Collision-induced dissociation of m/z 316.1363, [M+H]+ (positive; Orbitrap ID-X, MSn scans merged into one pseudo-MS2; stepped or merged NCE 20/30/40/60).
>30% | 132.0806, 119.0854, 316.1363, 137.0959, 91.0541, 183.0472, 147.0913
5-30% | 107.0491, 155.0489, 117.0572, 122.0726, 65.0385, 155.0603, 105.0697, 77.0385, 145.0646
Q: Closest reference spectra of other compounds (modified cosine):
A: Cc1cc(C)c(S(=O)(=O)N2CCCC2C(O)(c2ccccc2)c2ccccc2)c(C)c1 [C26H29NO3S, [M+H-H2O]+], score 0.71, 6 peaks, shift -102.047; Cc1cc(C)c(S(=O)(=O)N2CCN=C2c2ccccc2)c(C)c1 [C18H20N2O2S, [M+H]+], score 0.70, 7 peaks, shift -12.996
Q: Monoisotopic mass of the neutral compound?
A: 315.1293
Q: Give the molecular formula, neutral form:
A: C18H21NO2S
Q: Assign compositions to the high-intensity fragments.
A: 132.0806 C9H10N+; 119.0854 C9H11+; 91.0541 C7H7+
Q: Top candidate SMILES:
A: Cc1ccc(S(=O)(=O)N2CCc3ccccc3C2)c(C)c1C
